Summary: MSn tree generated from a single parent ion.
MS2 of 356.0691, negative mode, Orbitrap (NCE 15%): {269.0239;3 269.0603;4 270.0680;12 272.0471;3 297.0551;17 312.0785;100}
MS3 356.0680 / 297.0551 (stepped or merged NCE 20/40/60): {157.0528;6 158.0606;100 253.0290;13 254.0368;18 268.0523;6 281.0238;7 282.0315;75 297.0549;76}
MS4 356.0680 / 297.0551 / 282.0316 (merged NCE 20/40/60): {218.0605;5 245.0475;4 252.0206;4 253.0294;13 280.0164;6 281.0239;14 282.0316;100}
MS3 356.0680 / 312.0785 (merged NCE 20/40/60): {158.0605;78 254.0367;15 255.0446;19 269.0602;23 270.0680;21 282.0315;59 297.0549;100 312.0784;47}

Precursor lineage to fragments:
C19H15ClNO4-, minus C2H3O2 gives C17H12ClNO2-, minus CH3 gives C16H9ClNO2-
C19H15ClNO4-, minus CO2 gives C18H15ClNO2-
{"adduct": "[M-H]-", "formula": "C19H16ClNO4", "np_class": "Alkaloids; Tryptophan alkaloids; Carboline alkaloids", "smiles": "c1cc(C(=O)n2c(C)c(CC(=O)O)c3cc(OC)ccc32)ccc1Cl", "name": "indomethacin", "reported_from": "Penicillium purpurogenum, Penicillium chrysogenum"}
